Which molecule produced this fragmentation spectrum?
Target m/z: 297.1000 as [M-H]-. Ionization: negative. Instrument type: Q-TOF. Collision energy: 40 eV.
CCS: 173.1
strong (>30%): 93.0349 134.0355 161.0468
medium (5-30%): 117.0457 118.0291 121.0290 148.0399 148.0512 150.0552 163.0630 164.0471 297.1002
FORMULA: C15H14N4O3
SMILES: COc1ccccc1C(=O)NCc1nc(-c2ccco2)n[nH]1
